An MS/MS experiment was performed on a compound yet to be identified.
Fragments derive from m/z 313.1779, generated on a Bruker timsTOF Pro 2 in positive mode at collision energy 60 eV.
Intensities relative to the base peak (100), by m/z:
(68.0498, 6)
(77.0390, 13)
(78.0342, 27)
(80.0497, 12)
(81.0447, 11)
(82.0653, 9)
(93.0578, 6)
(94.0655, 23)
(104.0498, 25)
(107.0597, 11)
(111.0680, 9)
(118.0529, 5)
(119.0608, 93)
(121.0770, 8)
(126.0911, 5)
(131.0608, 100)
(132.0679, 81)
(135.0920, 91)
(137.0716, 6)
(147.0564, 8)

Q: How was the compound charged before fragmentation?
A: [M+H]+
Q: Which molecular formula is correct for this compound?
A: C16H20N6O
Q: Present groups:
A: methoxy, tertiary amine, pyridine, pyrrolidine, imidazole
Q: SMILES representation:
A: COC1CN(Cc2cccc3nccn23)CC1c1cn(C)nn1
